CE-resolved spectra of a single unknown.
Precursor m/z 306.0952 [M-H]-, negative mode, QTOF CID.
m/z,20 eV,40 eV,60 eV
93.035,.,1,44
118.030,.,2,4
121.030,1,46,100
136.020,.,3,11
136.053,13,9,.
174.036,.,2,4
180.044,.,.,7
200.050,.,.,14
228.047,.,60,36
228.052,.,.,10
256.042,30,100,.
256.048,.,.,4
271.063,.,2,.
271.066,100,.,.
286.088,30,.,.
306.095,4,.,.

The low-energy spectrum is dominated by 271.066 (C15H10FNO3-), the high-energy spectrum by 121.030 (C7H5O2-).
Formula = C16H15F2NO3
Smiles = COc1ccc(CC(=O)Nc2ccc(F)cc2F)cc1OC
